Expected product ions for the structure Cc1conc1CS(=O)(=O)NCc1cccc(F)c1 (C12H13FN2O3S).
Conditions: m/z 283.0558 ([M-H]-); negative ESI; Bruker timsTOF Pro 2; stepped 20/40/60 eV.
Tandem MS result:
**S (30-100%)** 109.0455 [C7H6F-] 219.0936 283.0560 [C12H12FN2O3S-]
**M (5-30%)** 188.0188 [C7H7FNO2S-]
**W (0-5%)** 63.9616 [O2S-] 95.0292 98.0600 [C5H8NO-] 187.0111 [C7H6FNO2S-]
Ion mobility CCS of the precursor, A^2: 171.8
